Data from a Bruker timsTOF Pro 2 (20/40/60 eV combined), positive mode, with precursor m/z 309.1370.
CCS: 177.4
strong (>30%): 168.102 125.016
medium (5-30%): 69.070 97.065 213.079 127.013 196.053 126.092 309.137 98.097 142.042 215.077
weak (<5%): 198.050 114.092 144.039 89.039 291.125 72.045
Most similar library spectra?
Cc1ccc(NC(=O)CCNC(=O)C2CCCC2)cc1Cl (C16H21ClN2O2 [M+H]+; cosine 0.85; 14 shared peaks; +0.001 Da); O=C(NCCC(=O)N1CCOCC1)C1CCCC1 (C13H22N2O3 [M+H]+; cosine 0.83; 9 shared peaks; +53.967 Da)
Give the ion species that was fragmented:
[M+H]+
Possible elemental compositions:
C16H21ClN2O2 (+1.8 ppm), C13H22ClFN2O3 (-1.9 ppm), C14H20N4O2S (-3.2 ppm), C14H20ClF3N2 (+9.8 ppm), C9H20N6O4S (+9.9 ppm); 37 CHNOPSFCl formulas within 10 ppm
So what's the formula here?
C16H21ClN2O2
Write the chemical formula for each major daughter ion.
213.079 C10H14ClN2O+; 196.053 C10H11ClNO+; 168.102 C9H14NO2+; 126.092 C7H12NO+; 125.016 C7H6Cl+; 98.097 C6H12N+; 97.065 C6H9O+; 69.070 C5H9+
Any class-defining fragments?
125.016 = chlorobenzyl
Can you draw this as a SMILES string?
O=C(CCNC(=O)C1CCCC1)NCc1ccccc1Cl
So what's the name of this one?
N-[(2-chlorophenyl)methyl]-3-(cyclopentylformamido)propanamide
